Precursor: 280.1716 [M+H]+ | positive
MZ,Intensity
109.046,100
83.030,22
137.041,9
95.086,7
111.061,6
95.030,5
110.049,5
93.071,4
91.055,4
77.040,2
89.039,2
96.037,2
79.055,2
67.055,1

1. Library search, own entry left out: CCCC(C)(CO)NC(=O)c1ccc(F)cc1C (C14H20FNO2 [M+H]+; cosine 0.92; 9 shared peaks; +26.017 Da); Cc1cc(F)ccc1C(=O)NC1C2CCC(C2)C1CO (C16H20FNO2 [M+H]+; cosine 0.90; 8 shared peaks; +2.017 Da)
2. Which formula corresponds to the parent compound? C16H22FNO2
3. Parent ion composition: C16H23FNO2+
4. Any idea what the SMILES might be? O(C)CC1CCC(NC(=O)c2cc(F)ccc2C)CC1
5. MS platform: Bruker timsTOF Pro 2
6. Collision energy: 60 eV
7. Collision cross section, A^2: 163.4
